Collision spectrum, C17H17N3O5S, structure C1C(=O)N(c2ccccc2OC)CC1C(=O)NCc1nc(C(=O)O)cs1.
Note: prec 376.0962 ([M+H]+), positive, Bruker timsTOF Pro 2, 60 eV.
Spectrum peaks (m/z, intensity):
- abundant, over 30%: 120.045 [C7H6NO+],121.052 [C7H7NO+],136.076 [C8H10NO+]
- less abundant, 5 to 30%: 93.058 [C6H7N+],106.065 [C7H8N+],130.066 [C9H8N+],146.061 [C9H8NO+],147.068 [C9H9NO+],162.092 [C10H12NO+]
- low abundance, up to 5%: 77.039 [C6H5+],91.055 [C7H7+],141.997 [C5H4NO2S+]
Collision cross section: 179.3
